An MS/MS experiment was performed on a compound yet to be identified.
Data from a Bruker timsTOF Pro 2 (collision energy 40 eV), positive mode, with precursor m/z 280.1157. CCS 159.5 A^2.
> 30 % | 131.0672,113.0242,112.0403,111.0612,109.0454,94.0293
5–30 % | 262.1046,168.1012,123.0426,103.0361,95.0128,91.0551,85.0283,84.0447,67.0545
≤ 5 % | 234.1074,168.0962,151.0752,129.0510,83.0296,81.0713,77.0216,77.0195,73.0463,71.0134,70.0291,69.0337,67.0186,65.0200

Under [M+H]+, neutral M equals 280.1157 - 1.0073 = 279.1084 Da.
Accurate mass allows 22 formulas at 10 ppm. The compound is C12H16F3NO3 (+0.7 ppm, 4 rings plus double bonds).
Can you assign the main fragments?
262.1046 C12H15F3NO2+, loss of water (H2O)
131.0672 C7H9F2+, loss of C5H8FNO3
123.0426 C5H6F3+, loss of C7H11NO3
113.0242 C5H5O3+, loss of C7H12F3N
103.0361 C5H5F2+, loss of C7H12FNO3
95.0128 C5H3O2+, loss of C7H14F3NO
85.0283 C4H5O2+, loss of C8H12F3NO
84.0447 C4H6NO+, loss of C8H11F3O2
67.0545 C5H7+, loss of C7H10F3NO3
Structural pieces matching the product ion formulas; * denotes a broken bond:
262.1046 *C(=O)C1CC1C(=O)NC(C1CCCC1)C(F)(F)F
113.0242 *C(=O)C1CC1C(=O)O
95.0128 *C(=O)C1CC1C(*)=O
85.0283 *C1CC1C(=O)O
It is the C12H16F3NO3 compound drawn as O=C(O)C1CC1C(=O)NC(C1CCCC1)C(F)(F)F.
